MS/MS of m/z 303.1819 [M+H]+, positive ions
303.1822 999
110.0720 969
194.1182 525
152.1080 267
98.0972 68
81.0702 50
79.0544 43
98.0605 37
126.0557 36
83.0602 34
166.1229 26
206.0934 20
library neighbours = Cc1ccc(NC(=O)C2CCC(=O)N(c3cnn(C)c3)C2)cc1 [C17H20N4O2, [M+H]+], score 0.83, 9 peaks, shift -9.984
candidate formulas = C16H22N4O2 (+1.2 ppm), C16H30OS2 (+2.7 ppm), C15H27ClN2O2 (-4.9 ppm), C14H21F3N4 (+9.2 ppm); 15 CHNOPSFCl formulas within 10 ppm
formula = C16H22N4O2
fragments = 194.1182 C11H16NO2+; 152.1080 C9H14NO+; 110.0720 C5H8N3+; 98.0972 C6H12N+; 81.0702 C6H9+
smiles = Cn1cc(N2CC(C(=O)N3CC(C4CC4)C3)CCC2=O)cn1
instrument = Bruker timsTOF Pro 2
collision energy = stepped 20/40/60 eV
ccs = 177.7
